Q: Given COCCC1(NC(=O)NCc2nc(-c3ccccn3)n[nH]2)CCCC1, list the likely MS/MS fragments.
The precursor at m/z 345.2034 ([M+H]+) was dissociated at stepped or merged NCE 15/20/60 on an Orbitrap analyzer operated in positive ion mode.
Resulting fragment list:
67.054 (46), 95.086 (127), 104.050 (55), 105.045 (170), 131.061 (746), 144.138 (24), 159.067 (100), 176.093 (999), 202.073 (23), 219.099 (81)
